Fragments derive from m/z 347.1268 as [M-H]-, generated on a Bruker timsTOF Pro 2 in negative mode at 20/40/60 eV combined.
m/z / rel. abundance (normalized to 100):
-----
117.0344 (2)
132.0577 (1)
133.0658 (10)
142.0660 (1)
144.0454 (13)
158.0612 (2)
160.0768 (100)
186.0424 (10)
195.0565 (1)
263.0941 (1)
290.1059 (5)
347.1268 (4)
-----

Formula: C18H16N6O2
Smiles: N(C)(Cc1cc2ccccc2o1)C(=O)Nc1cnn(-c2ncccn2)c1
